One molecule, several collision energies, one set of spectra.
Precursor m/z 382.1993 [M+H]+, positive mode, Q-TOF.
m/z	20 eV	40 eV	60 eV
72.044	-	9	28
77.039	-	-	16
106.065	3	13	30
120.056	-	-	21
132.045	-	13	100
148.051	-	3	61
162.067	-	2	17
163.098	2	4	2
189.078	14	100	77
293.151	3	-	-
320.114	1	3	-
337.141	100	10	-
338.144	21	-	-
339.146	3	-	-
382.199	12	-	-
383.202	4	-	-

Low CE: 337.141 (C17H17N6O2+) most intense. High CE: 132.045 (C8H6NO+) most intense.
Question: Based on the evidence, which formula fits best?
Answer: C19H23N7O2
Question: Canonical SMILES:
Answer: CN(C)C(=O)Nc1cccc(CNC(=O)c2cn(C)nc2-c2cnn(C)c2)c1
Question: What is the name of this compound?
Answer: N-({3-[(dimethylcarbamoyl)amino]phenyl}methyl)-1,1'-dimethyl-1H,1'H-[3,4'-bipyrazole]-4-carboxamide
